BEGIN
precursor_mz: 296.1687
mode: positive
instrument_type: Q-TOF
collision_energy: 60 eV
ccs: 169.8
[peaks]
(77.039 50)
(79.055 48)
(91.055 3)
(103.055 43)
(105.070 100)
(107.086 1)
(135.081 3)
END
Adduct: [M+H]+
Formula: C16H25NO2S
Smiles: COc1ccc(C)cc1CSC(C)C(=O)NC(C)(C)C
Name: N-tert-butyl-2-{[(2-methoxy-5-methylphenyl)methyl]sulfanyl}propanamide
